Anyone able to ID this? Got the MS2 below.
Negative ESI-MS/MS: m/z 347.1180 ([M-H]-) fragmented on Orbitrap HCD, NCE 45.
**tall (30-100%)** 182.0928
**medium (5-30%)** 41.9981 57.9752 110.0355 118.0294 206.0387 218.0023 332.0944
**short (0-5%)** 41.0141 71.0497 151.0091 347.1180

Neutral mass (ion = [M-H]-): 347.1180 + 1.0073 = 348.1253 Da.
42 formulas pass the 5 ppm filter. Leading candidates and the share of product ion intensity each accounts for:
C16H20N4O3S -1.0 ppm, 100%
C11H21ClN8OS +1.5 ppm, 100%
C10H21N8O2PS +2.0 ppm, 93%
C13H18F2N4O5 +2.2 ppm, 93%
Tie-break: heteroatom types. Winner C16H20N4O3S (-1.0 ppm, RDBE 9); runner-up C11H21ClN8OS needs more element kinds.
Reading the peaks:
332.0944 C15H16N4O3S-, loss of a methyl radical (CH3)
218.0023 C9H4N3O2S-, loss of C7H15NO
206.0387 C9H8N3OS-, loss of C7H11NO2
71.0497 C4H7O-, loss of C12H12N4O2S
41.9981 CNO-, loss of C15H19N3O2S; cyanate
Structure: COc1ccc(-c2nnc(NC(=O)N3CC(O)C(C)(C)C3)s2)cc1 (C16H20N4O3S).
